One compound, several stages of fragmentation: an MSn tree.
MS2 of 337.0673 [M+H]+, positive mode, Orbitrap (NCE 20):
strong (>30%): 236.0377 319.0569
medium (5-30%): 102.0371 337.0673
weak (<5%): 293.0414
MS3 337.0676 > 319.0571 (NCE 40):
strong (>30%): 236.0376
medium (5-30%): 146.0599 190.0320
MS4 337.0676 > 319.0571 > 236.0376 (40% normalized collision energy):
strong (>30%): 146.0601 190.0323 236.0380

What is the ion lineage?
C15H17N2O3S2+ -(H2O)-> C15H15N2O2S2+
1. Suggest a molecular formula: C15H16N2O3S2
2. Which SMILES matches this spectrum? C1CN(C(=O)c2csc(-c3ccc(OC)cc3)n2)CC[S+]1[O-]
